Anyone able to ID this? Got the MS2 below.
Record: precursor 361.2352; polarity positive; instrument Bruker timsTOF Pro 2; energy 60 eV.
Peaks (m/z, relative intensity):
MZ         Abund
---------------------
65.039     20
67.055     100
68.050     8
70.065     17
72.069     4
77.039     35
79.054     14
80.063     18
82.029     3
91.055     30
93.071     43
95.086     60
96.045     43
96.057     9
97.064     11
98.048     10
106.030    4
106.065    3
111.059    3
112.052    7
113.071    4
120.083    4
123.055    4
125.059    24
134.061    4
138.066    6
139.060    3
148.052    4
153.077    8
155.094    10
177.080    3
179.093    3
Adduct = [M+H]+
Formula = C18H28N6O2
Smiles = C1CC1C(NC(=O)N1CCC(N(C)Cc2cc(=O)[nH]c(N)n2)C1)C1CC1
